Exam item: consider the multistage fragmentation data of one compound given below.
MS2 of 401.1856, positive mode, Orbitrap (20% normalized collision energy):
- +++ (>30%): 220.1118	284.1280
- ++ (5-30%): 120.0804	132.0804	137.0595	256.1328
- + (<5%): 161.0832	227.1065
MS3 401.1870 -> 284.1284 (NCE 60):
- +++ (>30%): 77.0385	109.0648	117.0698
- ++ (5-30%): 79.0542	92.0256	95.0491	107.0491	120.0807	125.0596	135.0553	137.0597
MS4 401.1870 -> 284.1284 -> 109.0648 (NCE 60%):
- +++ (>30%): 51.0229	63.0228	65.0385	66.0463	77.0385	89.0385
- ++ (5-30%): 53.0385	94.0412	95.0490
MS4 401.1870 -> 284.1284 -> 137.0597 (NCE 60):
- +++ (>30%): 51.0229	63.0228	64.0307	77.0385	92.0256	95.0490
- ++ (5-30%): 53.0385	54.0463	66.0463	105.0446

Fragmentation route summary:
C25H25N2O3+ -(C8H7N)-> C17H18NO3+ -(C10H9NO2)-> C7H9O+
C25H25N2O3+ -(C8H7N)-> C17H18NO3+ -(C9H9NO)-> C8H9O2+
1. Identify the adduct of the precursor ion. [M+H]+
2. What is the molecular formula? C25H24N2O3
3. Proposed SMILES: COc1ccc(OCC(=O)NCC(c2ccccc2)c2c[nH]c3ccccc23)cc1
